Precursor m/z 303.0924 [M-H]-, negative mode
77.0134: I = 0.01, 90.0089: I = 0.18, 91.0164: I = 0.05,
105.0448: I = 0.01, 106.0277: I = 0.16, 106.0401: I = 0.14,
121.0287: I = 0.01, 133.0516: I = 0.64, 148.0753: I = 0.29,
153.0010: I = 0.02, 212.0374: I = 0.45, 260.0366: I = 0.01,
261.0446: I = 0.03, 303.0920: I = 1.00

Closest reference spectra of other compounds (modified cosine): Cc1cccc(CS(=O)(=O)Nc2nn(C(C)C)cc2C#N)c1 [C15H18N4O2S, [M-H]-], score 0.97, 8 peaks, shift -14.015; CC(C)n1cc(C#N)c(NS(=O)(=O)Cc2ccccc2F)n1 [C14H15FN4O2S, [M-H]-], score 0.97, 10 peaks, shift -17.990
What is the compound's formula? C14H16N4O2S
Major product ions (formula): 212.0374 C7H8N4O2S-; 133.0516 C6H5N4-; 90.0089 C4N3-
Assigned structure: CC(C)n1cc(C#N)c(NS(=O)(=O)Cc2ccccc2)n1
Best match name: N-[4-cyano-1-(propan-2-yl)-1H-pyrazol-3-yl]-1-phenylmethanesulfonamide
MS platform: Bruker timsTOF Pro 2
CE: stepped 20/40/60 eV
Collision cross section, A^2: 173.1
